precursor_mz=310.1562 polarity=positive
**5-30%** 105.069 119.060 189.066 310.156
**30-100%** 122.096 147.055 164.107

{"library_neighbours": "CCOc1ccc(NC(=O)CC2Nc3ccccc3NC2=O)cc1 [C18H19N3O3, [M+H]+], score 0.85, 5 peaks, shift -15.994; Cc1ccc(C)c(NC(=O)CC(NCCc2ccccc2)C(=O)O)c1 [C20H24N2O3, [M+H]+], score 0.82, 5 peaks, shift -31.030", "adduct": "[M+H]+", "neutral_mass": "309.1477", "candidate_formulas": "C9H21FN7O2P (+3.5 ppm), C18H19N3O2 (+3.9 ppm), C10H24ClN7S (-4.3 ppm); 13 CHNOPSFCl formulas within 5 ppm", "formula": "C18H19N3O2", "precursor_ion": "C18H20N3O2+", "smiles": "O=C(CC1Nc2ccccc2NC1=O)NCCc1ccccc1", "instrument": "Orbitrap ID-X", "collision_energy": "NCE 20%"}
